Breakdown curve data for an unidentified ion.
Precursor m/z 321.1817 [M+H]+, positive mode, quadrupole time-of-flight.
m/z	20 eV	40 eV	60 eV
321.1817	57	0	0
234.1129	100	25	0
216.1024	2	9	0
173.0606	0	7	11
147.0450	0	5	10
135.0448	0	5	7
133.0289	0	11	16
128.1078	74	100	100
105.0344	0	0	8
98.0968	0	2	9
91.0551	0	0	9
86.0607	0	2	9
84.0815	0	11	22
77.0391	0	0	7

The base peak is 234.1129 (C13H16NO3+) when the collision energy is low and 128.1078 (C7H14NO+) when it is high.
Which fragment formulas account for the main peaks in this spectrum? 234.1129 C13H16NO3+; 173.0606 C11H9O2+; 133.0289 C8H5O2+; 128.1078 C7H14NO+; 84.0815 C5H10N+. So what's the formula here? C17H24N2O4. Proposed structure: CC(CN1CCOCC1)N1CCOc2c(cccc2C(=O)O)C1.
